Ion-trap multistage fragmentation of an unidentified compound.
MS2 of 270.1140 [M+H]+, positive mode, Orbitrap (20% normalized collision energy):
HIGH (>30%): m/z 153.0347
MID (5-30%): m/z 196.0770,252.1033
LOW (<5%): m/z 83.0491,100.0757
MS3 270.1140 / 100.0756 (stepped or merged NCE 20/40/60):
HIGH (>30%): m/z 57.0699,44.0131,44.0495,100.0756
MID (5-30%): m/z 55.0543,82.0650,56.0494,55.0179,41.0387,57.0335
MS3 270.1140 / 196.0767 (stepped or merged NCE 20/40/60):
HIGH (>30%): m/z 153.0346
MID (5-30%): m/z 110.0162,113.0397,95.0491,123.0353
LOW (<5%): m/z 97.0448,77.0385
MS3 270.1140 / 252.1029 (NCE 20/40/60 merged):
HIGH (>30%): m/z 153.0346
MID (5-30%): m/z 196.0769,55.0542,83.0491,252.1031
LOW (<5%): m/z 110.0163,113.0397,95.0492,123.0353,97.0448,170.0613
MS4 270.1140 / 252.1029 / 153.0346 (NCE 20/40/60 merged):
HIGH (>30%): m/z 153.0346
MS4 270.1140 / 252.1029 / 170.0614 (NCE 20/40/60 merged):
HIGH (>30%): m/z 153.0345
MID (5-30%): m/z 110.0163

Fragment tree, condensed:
C13H17FNO4+, minus C8H7FO3 gives C5H10NO+
C13H17FNO4+, minus C3H6O2 gives C10H11FNO2+
C13H17FNO4+, minus H2O gives C13H15FNO3+, minus C5H9NO gives C8H6FO2+
C13H17FNO4+, minus H2O gives C13H15FNO3+, minus C5H6O gives C8H9FNO2+
Anyone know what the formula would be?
C13H16FNO4
Elucidated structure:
COc1ccc(C(=O)NC(C)C(C)C(=O)O)c(F)c1
